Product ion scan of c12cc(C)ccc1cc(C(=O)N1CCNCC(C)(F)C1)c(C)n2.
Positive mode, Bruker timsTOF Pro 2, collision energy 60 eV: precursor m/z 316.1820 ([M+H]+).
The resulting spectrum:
{"mz": [91.0546,109.0762,114.0470,115.0549,116.0496,127.0548,128.0626,129.0705,140.0502,141.0577,143.0736,154.0661,155.0725,156.0813,158.0970,184.0762,186.0921], "rel_int": [0.03,0.05,0.02,0.07,0.04,0.11,0.26,0.47,0.05,0.44,0.16,0.08,0.09,1.00,0.27,0.07,0.18], "annotation": ["","C6H9N2+","","C6H8FO+","","C10H7+","","C7H10FO+","C7H7FNO+","C10H7N+","C7H10FNO+","","C11H9N+","C11H10N+","","C12H10NO+","C12H12NO+"]}
